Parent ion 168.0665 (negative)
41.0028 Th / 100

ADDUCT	[M-H]-
NEUTRAL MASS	169.0739
FORMULA	C8H11NO3
NAME	3-(butan-2-yl)-1,2-oxazole-5-carboxylic acid
SMILES	CCC(C)c1cc(C(=O)O)on1
INSTRUMENT	Orbitrap ID-X
COLLISION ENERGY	60% (normalized)
